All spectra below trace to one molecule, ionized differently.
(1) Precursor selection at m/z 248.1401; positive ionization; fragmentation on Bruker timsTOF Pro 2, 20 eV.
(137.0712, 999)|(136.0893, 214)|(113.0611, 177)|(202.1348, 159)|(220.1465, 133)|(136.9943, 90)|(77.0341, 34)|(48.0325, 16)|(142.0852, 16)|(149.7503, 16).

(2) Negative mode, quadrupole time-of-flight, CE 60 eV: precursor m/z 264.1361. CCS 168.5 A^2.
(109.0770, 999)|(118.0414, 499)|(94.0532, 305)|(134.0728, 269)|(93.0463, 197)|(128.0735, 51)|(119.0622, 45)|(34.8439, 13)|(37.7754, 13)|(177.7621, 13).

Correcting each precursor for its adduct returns 265.1434 from 248.1401 as [M+H-H2O]+, 265.1434 from 264.1361 as [M-H]-.
formula	C13H19N3O3
fragments	from the [M-H]- precursor, 134.0728 C7H8N3-, 128.0735 C6H10NO2-, 118.0414 C6H4N3-, 109.0770 C6H9N2-, 93.0463 C5H5N2-
smiles	C(C)(C)c1cc(C(=O)NCC2(C(=O)O)CCC2)n[nH]1
name	1-({[5-(propan-2-yl)-1H-pyrazol-3-yl]formamido}methyl)cyclobutane-1-carboxylic acid
